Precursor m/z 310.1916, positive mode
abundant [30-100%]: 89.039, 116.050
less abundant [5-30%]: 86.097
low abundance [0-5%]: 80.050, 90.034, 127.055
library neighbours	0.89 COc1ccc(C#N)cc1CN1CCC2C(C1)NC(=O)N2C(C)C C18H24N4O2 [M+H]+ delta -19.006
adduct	[M+H]+
neutral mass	309.1841
formula	C19H23N3O
smiles	N#Cc1cccc(CNCC(c2ccco2)N2CCCCC2)c1
instrument	Bruker timsTOF Pro 2
collision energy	60 eV
ccs	172.2
